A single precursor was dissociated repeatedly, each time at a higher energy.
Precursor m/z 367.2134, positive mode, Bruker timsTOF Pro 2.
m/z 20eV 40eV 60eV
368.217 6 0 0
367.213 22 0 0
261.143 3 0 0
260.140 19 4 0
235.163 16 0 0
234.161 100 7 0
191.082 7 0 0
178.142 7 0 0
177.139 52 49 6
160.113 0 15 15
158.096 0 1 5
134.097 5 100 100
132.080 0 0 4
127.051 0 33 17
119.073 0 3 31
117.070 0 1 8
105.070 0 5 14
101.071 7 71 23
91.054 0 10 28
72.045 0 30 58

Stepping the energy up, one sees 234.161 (C13H20N3O+) lose its lead to 134.097 (C9H12N+).
- Adduct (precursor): [M+H]+
- Formula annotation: C21H26N4O2
- Report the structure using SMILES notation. CN1CCN(C(=O)CNC(=O)NCc2ccccc2)C(c2ccccc2)C1
